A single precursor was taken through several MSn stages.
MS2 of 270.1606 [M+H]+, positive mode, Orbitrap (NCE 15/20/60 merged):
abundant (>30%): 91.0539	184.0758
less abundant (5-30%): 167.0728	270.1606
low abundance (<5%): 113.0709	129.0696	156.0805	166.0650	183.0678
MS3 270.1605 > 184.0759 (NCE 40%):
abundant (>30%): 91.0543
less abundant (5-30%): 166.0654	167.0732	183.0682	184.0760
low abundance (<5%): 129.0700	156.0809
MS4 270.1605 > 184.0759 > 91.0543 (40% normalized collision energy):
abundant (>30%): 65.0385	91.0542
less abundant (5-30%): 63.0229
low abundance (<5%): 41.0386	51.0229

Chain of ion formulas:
C16H20N3O+ -(C4H10N2)-> C12H10NO+ -(C5H3NO)-> C7H7+
FORMULA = C16H19N3O
SMILES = O=C(c1cccn1Cc1ccccc1)N1CCNCC1
